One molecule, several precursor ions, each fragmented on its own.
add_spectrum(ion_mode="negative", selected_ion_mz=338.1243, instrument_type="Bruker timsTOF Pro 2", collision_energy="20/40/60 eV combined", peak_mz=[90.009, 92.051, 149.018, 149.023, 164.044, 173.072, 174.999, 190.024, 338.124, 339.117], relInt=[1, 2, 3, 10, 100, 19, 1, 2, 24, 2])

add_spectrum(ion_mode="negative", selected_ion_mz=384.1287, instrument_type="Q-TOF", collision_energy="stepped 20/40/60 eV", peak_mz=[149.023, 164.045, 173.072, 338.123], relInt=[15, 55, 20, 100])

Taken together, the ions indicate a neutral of 339.1316 from 338.1243 as [M-H]-; 339.1305 from 384.1287 as [M+HCOO]-.
- Empirical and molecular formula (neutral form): C15H16F3N5O
- Which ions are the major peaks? from the [M+HCOO]- precursor, 338.123 C15H15F3N5O-, 173.072 C10H9N2O-, 164.045 C5H5F3N3-
- Which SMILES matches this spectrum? c1cnc2c(c1)CCCC2NC(=O)Nc1cn(C)nc1C(F)(F)F
